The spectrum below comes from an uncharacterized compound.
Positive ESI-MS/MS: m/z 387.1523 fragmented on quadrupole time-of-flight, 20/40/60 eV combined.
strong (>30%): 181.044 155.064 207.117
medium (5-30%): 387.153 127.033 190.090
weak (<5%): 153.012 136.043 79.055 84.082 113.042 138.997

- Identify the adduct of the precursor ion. [M+H]+
- Which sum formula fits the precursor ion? C16H27N4O3S2+
- formula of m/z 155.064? C7H11N2S+
- Molecular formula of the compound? C16H26N4O3S2
- functional_groups: sulfonamide, urea, piperidine, thiazole
- Annotation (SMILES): CCCS(=O)(=O)N1CCC(NC(=O)Nc2nc3c(s2)CCCC3)CC1
